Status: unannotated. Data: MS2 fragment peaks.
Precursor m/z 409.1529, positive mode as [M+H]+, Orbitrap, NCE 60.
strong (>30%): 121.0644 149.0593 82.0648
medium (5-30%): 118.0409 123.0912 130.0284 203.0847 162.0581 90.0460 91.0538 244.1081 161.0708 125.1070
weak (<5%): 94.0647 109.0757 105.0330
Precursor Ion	C18H25N4O5S+
Fragments	149.0593 C9H9O2+; 121.0644 C8H9O+; 82.0648 C5H8N+
Diagnostic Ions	105.0330 = benzoyl, 91.0538 = benzyl/tropylium
Formula	C18H24N4O5S
Groups	ester, methoxy, sulfonamide, benzene ring, piperidine
Smiles	COC(=O)c1ccc(Cn2nc(C3CCN(S(C)(=O)=O)CC3)n(C)c2=O)cc1
